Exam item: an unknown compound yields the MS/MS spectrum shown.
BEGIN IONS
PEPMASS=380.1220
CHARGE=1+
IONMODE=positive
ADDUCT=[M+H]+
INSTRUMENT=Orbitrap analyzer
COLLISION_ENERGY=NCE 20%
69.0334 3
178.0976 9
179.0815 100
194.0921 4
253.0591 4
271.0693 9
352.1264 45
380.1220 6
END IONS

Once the [M+H]+ adduct is accounted for, M = 380.1220 - 1.0073 = 379.1147 Da.
formula_candidates=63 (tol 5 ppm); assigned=C18H16F3N3O3; error=+0.9 ppm; rdbe=11
Fragment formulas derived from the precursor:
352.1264 C17H17F3N3O2+, loss of carbon monoxide (CO)
271.0693 C12H10F3N2O2+, loss of C6H7NO
253.0591 C12H8F3N2O+, loss of C6H9NO2
194.0921 C9H12N3O2+, loss of C9H5F3O
179.0815 C9H11N2O2+, loss of C9H6F3NO
178.0976 C9H12N3O+, loss of C9H5F3O2
69.0334 C4H5O+, loss of C14H12F3N3O2
The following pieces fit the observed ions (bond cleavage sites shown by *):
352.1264 *NCCN(C(=O)c1cc(C2CC2)on1)C(*)c1ccc(C(F)(F)F)cc1
271.0693 *C(=O)N1CCNC(=O)C1c1ccc(C(F)(F)F)cc1
194.0921 *NCCN(*)C(=O)c1cc(C2CC2)on1
179.0815 *CCN(*)C(=O)c1cc(C2CC2)on1
This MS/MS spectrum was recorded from c1c(C(=O)N2CCNC(=O)C2c2ccc(C(F)(F)F)cc2)noc1C1CC1, which has the formula C18H16F3N3O3.
Without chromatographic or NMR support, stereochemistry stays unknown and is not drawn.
